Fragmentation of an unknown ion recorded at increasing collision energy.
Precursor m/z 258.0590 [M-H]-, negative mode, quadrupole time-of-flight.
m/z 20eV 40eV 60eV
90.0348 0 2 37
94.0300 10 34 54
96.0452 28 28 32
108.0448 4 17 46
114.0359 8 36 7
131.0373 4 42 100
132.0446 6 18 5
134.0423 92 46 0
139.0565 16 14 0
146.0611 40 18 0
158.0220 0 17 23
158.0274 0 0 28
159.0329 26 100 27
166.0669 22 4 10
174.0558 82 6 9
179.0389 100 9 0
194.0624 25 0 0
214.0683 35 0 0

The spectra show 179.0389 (C9H6FNO2-) as the strongest signal at low energy, with 131.0373 (C8H5NO-) taking its place at high energy.
1. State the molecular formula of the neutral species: C11H11F2NO4
2. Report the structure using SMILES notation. c1cc(C(=O)O)oc1CNC(=O)C1(C)CC1(F)F
